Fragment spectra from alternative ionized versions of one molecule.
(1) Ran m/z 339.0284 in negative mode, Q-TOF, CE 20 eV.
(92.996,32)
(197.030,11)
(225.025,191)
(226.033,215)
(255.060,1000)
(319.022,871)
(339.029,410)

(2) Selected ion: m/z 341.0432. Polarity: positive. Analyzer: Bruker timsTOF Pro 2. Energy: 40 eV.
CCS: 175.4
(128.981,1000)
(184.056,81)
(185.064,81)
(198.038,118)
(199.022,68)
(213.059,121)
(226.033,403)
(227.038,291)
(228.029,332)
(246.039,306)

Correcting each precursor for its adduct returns 340.0357 from 339.0284 as [M-H]-, 340.0359 from 341.0432 as [M+H]+.
1. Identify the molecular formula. C14H13FN2O3S2
2. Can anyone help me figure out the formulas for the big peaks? from the [M+H]+ precursor, 246.039 C13H9FNOS+; 228.029 C13H7FNS+; 226.033 C13H8NOS+; 198.038 C12H8NS+; 128.981 C5H2FOS+
3. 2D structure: CNS(=O)(=O)c1ccc2c(c1)N(C(=O)c1sccc1F)CC2
